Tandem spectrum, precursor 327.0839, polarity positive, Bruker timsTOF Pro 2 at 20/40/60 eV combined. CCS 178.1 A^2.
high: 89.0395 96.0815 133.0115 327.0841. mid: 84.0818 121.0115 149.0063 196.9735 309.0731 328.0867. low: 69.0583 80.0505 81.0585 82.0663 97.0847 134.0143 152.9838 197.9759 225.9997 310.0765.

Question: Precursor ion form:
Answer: [M+H]+
Question: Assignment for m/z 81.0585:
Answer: C5H7N+
Question: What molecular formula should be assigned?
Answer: C14H18N2O3S2
Question: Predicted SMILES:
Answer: CN1CCC(O)(CNS(=O)(=O)c2cc3ccccc3s2)C1
Question: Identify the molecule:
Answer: N-[(3-hydroxy-1-methylpyrrolidin-3-yl)methyl]-1-benzothiophene-2-sulfonamide
